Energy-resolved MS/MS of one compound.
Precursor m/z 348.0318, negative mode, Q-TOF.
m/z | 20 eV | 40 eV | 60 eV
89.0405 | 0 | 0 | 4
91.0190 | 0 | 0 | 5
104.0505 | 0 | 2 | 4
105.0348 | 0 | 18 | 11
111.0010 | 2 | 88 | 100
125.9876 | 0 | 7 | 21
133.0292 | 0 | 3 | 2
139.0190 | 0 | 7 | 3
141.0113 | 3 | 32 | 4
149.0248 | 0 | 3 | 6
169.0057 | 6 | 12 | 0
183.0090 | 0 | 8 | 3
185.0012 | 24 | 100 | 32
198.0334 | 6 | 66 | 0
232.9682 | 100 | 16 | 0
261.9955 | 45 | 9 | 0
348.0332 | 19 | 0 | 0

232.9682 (C8H6ClO4S-) rules the low-energy spectrum, and 111.0010 (C6H4Cl-) rules the high-energy one.
Precursor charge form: [M-H]-. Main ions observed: 261.9955 C9H9ClNO4S-, 232.9682 C8H6ClO4S-, 169.0057 C8H6ClO2-, 141.0113 C7H6ClO-, 111.0010 C6H4Cl-, 105.0348 C7H5O-. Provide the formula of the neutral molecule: C13H16ClNO6S. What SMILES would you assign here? CCC(C(=O)O)N(C)S(=O)(=O)c1ccc(C(=O)OC)c(Cl)c1.
